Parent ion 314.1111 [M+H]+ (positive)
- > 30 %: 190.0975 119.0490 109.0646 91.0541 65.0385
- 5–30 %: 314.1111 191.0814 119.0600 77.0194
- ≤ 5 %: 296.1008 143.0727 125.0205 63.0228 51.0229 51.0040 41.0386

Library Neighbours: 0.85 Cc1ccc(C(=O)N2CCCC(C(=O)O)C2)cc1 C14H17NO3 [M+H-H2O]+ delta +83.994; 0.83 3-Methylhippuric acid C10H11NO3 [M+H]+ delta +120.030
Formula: C14H14F3N3O2
Fragments: 190.0975 C10H12N3O+; 91.0541 C7H7+; 77.0194 C3H3F2+
Groups: amide; benzene ring; trifluoromethyl
Smiles: Cc1cccc(-c2nc(CNC(=O)CCC(F)(F)F)no2)c1
Instrument: Orbitrap ID-X, MSn scans merged into one pseudo-MS2
Collision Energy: stepped or merged NCE 20/30/40/60
